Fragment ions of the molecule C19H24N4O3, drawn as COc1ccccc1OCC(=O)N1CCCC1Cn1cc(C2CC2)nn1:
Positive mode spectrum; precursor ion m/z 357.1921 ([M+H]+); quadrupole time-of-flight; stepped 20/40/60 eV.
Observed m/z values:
strong (>30%): 248.129 [C14H18NO3+] 125.084
medium (5-30%): 97.089 [C6H11N+] 82.066 [C5H8N+] 83.073 [C5H9N+] 357.193 [C19H25N4O3+] 68.050 [C4H6N+]
weak (<5%): 84.081 [C5H10N+] 137.060 [C8H9O2+] 233.105 [C11H13N4O2+] 122.037 216.102 [C13H14NO2+] 96.081 [C6H10N+] 217.110 [C11H13N4O+]
Ion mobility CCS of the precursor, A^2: 176.3
